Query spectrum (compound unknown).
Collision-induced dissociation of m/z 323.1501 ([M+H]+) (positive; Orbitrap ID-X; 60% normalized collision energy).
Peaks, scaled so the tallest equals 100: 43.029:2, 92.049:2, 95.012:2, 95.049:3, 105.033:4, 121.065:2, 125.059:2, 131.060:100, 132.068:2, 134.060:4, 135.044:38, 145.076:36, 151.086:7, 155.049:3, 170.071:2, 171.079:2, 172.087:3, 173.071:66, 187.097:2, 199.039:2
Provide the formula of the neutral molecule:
C18H18N4O2
Structure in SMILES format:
COc1ccc(C=NNC(=O)CCc2nc3ccccc3[nH]2)cc1
